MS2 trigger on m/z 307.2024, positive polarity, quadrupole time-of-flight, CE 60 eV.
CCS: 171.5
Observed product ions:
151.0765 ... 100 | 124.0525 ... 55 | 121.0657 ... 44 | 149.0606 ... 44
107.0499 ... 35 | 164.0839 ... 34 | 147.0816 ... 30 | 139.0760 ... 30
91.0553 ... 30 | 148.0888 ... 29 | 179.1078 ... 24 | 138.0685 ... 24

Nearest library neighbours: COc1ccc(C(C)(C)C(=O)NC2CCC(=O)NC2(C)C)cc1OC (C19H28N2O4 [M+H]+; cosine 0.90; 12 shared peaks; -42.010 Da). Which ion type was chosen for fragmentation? [M+H]+. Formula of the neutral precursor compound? C17H26N2O3. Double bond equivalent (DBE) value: 6. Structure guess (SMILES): COc1ccc(C(C)(C)C(=O)N2CCCNCC2)cc1OC. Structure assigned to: 1-(1,4-diazepan-1-yl)-2-(3,4-dimethoxyphenyl)-2-methylpropan-1-one.
